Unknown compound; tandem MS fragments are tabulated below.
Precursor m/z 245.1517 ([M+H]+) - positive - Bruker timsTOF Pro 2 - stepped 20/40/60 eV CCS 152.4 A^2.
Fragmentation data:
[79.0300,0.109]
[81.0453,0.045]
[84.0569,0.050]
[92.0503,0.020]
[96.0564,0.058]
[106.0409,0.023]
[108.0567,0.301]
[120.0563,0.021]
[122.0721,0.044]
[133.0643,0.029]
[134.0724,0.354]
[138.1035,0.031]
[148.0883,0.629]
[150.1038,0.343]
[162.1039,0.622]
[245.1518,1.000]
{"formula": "C12H16N6", "groups": "aniline nitrogen; piperidine; pyrimidine", "smiles": "Cc1nc(C2CCCCN2c2ncccn2)n[nH]1"}
